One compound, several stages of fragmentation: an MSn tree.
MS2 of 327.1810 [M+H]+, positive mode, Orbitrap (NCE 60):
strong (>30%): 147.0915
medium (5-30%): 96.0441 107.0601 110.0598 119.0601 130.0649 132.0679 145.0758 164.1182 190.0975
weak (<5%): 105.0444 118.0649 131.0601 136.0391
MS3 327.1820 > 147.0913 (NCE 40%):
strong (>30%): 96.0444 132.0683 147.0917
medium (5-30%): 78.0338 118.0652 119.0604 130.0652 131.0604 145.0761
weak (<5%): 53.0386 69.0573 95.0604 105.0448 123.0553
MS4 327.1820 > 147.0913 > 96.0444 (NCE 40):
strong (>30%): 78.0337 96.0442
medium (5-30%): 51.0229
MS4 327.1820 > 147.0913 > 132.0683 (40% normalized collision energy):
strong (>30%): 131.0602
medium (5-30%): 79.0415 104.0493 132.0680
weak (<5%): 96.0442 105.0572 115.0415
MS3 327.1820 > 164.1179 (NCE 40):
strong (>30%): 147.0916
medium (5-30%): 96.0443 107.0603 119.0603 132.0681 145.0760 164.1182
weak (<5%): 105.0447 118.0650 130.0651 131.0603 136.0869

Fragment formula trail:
C18H23N4O2+ -(C9H12N2O2)-> C9H11N2+ -(CH3)-> C8H8N2+
C18H23N4O2+ -(C9H9NO2)-> C9H14N3+
1. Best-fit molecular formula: C18H22N4O2
2. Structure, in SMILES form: CCOc1cccc(NC(=O)NC2CCN(c3ccccn3)C2)c1
